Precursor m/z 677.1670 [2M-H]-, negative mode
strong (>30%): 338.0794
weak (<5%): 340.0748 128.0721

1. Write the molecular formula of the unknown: C16H18ClNO5
2. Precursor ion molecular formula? C32H35Cl2N2O10-
3. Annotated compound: 1-[2-(8-chloro-2,3-dihydro-1,4-benzodioxin-6-yl)acetyl]-3-methylpyrrolidine-3-carboxylic acid
4. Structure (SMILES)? CC1(C(=O)O)CCN(C(=O)Cc2cc(Cl)c3c(c2)OCCO3)C1
5. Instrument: Bruker timsTOF Pro 2
6. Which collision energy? 20 eV
7. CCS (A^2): 237.3
